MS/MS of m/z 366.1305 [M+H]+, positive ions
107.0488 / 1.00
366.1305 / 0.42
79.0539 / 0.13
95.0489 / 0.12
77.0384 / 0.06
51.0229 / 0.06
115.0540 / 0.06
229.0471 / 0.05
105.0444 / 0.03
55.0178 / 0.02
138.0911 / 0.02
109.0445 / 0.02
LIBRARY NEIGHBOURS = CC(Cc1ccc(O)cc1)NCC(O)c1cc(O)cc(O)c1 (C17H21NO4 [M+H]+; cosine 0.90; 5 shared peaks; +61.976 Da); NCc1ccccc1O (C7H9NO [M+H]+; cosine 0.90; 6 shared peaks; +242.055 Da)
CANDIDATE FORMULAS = C12H26F2NO5PS (-1.4 ppm), C19H18F3NO3 (-1.8 ppm), C10H21ClN9O2P (-3.3 ppm); 54 CHNOPSFCl formulas within 5 ppm
FORMULA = C19H18F3NO3
SMILES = CN(Cc1cccc(O)c1)C(=O)C1CC1c1ccccc1OC(F)(F)F
INSTRUMENT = Orbitrap ID-X, MSn scans merged into one pseudo-MS2
COLLISION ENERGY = stepped or merged NCE 15/20/30/40/60
